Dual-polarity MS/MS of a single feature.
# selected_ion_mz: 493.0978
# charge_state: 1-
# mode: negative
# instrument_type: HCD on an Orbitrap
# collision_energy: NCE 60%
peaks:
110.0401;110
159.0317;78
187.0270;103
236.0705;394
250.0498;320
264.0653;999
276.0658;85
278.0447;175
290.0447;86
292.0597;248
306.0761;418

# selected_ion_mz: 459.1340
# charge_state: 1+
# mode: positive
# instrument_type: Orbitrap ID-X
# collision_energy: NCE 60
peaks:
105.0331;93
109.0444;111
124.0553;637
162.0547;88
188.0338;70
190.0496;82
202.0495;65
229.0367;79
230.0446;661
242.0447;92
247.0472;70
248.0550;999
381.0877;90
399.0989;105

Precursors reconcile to 458.1284 from 493.0978 as [M+Cl]-, 458.1267 from 459.1340 as [M+H]+.
formula	C26H19FN2O5
fragments	from the [M+H]+ precursor, 242.0447 C13H8NO4+, 230.0446 C12H8NO4+, 124.0553 C7H7FN+, 109.0444 C7H6F+, 105.0331 C7H5O+
smiles	O=C(Cn1cc(C(=O)c2ccccc2)c(=O)c2cc3c(cc21)OCCO3)Nc1ccc(F)cc1
